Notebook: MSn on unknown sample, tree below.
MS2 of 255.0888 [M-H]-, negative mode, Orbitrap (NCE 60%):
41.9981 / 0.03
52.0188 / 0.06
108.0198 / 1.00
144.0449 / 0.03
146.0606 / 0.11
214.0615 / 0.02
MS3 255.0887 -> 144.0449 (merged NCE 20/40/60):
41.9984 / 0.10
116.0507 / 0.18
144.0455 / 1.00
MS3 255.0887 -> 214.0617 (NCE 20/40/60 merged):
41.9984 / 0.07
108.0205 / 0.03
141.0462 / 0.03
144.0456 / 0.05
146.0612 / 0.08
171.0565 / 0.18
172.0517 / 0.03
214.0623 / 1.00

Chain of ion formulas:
C13H11N4O2- -(C4H5N3O)-> C9H6NO-
C13H11N4O2- -(C2H3N)-> C11H8N3O2-
1. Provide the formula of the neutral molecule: C13H12N4O2
2. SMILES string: O=C1CCc2cc(C(=O)Nc3ccn[nH]3)ccc2N1
